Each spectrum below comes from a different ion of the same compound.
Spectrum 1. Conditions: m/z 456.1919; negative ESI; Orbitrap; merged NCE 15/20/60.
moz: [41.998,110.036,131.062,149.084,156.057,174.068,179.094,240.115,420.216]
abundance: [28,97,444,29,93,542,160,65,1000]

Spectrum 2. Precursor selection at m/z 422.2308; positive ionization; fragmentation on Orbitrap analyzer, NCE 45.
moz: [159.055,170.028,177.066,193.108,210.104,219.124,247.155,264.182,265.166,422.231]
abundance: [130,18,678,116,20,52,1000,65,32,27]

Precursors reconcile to 421.2225 from 456.1919 as [M+Cl]-, 421.2235 from 422.2308 as [M+H]+.
FORMULA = C22H27N7O2
FRAGMENTS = from the [M+H]+ precursor, 264.182 C13H22N5O+; 247.155 C13H19N4O+; 219.124 C11H15N4O+; 193.108 C9H13N4O+; 159.055 C9H7N2O+
SMILES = Cc1nc2c(C(=O)NC3CCCN(c4cc(N5CCOCC5)ncn4)C3)cccc2[nH]1
